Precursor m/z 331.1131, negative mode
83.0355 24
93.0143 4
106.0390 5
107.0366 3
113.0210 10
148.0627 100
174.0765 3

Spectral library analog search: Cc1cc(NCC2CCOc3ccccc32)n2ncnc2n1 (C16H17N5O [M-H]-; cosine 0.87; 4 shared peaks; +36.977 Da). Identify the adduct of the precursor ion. [M-H]-. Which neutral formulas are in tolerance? C13H23ClF2O5 (+0.5 ppm), C15H14F2N6O (+2.0 ppm), C11H22F2N2O5S (-4.1 ppm), C9H25ClN6OS2 (-4.8 ppm), C12H20F4N2O2S (+6.7 ppm); 74 CHNOPSFCl formulas within 10 ppm. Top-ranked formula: C15H14F2N6O. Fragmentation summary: 148.0627 C6H6N5-; 113.0210 C6H3F2-; 93.0143 C6H2F-. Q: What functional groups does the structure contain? amide, benzene ring, pyrimidine, aryl fluoride. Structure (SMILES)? Cc1cc(NCCNC(=O)c2ccc(F)cc2F)n2ncnc2n1. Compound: 2,4-difluoro-N-[2-({5-methyl-[1,2,4]triazolo[1,5-a]pyrimidin-7-yl}amino)ethyl]benzamide. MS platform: Bruker timsTOF Pro 2. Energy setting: 40 eV. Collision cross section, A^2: 186.1.
